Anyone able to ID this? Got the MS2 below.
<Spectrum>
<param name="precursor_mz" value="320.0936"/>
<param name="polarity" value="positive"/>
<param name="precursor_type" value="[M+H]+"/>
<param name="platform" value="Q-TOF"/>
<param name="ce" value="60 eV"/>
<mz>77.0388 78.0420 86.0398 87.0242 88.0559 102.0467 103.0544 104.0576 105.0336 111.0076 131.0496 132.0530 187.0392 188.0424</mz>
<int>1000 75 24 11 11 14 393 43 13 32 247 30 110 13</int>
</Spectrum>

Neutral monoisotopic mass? 319.0856. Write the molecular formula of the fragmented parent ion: C16H15FNO5+. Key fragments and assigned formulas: 187.0392 C11H7O3+; 131.0496 C9H7O+; 77.0388 C6H5+. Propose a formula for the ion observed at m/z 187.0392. C11H7O3+. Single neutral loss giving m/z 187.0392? C5H8FNO2. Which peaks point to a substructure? 77.0388 = phenyl. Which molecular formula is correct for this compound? C16H14FNO5. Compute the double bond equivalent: 10. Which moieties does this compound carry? carboxylic acid; amide; benzene ring; pyrrolidine; furan. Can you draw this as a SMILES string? O=C(c1ccc(Oc2ccccc2)o1)N1CCC(F)(C(=O)O)C1.
